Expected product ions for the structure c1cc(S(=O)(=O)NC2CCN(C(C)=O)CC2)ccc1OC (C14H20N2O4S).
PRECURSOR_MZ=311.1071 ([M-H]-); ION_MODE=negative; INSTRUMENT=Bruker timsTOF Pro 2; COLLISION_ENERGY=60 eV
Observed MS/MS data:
[171.001,32]
[155.990,30]
[155.988,60]
[146.063,73]
[146.060,85]
[119.049,138]
[118.030,23]
[108.022,635]
[107.054,28]
[107.038,227]
[106.057,26]
[106.044,91]
[93.035,129]
[92.027,999]
[86.061,183]
[63.962,34]
